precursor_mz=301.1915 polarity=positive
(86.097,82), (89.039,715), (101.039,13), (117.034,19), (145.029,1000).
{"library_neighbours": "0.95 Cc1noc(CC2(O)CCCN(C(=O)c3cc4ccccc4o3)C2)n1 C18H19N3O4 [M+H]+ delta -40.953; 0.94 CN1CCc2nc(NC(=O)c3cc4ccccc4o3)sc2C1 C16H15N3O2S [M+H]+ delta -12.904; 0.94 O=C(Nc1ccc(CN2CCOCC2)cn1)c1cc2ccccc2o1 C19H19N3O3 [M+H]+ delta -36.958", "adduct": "[M+H]+", "candidate_formulas": "C9H26FN6O2P (+1.1 ppm), C18H24N2O2 (+1.5 ppm), C8H22F2N8O2 (+2.8 ppm), C16H29O3P (-4.0 ppm), C15H28N2O2S (-9.7 ppm); 17 CHNOPSFCl formulas within 10 ppm", "formula": "C18H24N2O2", "fragments": "145.029 C9H5O2+; 89.039 C7H5+; 86.097 C5H12N+", "smiles": "CC(C)(CNC(=O)c1cc2ccccc2o1)N1CCCCC1", "name": "N-[2-methyl-2-(piperidin-1-yl)propyl]-1-benzofuran-2-carboxamide", "instrument": "Bruker timsTOF Pro 2", "collision_energy": "60 eV", "ccs": "175.1"}
